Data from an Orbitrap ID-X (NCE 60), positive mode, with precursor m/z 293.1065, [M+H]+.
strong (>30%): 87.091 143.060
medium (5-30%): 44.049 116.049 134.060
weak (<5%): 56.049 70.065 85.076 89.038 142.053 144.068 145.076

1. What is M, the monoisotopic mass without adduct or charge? 292.0994
2. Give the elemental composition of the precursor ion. C13H17N4O2S+
3. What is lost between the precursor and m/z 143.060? C4H10N2O2S
4. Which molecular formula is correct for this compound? C13H16N4O2S
5. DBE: 8
6. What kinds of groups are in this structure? secondary amine; aniline nitrogen; sulfonamide; benzene ring; pyridine; piperazine
7. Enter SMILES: O=S(=O)(Nc1cccc2cccnc12)N1CCNCC1
